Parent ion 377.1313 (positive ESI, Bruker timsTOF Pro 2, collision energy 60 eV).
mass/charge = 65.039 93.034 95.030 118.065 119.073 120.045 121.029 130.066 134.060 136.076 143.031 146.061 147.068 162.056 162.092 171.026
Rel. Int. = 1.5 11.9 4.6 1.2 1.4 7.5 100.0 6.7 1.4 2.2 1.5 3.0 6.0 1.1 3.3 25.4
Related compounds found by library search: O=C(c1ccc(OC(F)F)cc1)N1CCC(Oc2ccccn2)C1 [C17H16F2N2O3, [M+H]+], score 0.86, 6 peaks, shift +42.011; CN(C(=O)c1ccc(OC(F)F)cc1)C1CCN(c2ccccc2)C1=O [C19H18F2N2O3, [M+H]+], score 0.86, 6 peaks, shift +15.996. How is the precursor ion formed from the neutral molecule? [M+H]+. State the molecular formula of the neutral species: C19H18F2N2O4. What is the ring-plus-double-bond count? 11. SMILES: COc1ccccc1N1CCC(NC(=O)c2ccc(OC(F)F)cc2)C1=O.
